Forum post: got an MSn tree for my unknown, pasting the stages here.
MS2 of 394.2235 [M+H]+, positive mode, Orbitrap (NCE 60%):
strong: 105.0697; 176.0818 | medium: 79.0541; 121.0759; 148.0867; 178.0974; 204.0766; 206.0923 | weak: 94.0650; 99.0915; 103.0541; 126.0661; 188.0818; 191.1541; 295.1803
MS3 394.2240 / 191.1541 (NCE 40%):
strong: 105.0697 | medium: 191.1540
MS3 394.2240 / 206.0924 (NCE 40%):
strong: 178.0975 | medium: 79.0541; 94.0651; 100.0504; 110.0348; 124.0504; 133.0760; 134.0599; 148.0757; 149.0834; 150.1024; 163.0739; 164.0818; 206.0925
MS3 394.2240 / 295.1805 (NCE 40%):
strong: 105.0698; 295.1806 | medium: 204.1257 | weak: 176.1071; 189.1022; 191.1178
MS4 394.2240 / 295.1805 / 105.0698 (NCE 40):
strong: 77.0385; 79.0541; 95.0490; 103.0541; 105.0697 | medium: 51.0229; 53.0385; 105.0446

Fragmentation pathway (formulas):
C22H28N5O2+, minus C10H9N3O2 gives C12H19N2+
C22H28N5O2+, minus C12H16N2 gives C10H12N3O2+
1. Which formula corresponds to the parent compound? C22H27N5O2
2. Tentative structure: Cc1nc2cc(=O)[nH]n2c(C)c1CC(=O)N1CCN(CCc2ccccc2)CC1
